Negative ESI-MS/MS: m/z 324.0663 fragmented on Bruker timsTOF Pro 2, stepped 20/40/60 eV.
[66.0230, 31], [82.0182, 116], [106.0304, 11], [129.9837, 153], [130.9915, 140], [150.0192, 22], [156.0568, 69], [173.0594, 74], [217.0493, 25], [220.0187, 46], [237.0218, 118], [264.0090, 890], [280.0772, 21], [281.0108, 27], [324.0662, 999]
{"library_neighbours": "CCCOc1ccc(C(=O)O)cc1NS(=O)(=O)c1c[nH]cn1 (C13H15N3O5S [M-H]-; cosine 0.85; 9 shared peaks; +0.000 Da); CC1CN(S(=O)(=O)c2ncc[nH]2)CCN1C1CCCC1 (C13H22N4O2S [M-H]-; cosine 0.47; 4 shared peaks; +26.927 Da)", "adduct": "[M-H]-", "candidate_formulas": "C13H15N3O5S (+1.0 ppm), C18H12FNO4 (-4.5 ppm), C14H16NO6P (+6.3 ppm); 75 CHNOPSFCl formulas within 10 ppm", "formula": "C13H15N3O5S", "smiles": "CCCOc1ccc(C(=O)O)cc1NS(=O)(=O)c1ncc[nH]1", "name": "3-(1H-imidazole-2-sulfonamido)-4-propoxybenzoic acid"}
